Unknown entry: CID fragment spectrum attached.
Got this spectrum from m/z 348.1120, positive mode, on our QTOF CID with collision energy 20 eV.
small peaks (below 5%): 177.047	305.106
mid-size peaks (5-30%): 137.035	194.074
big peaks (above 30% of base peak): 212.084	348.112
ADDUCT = [M+H]+
FORMULA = C17H18ClN3O3
NAME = 5-[(3R,4S)-3-(4-chlorophenyl)-4-(hydroxymethyl)pyrrolidine-1-carbonyl]-1H-pyrrole-3-carboxamide
SMILES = NC(=O)c1c[nH]c(C(=O)N2CC(CO)C(c3ccc(Cl)cc3)C2)c1
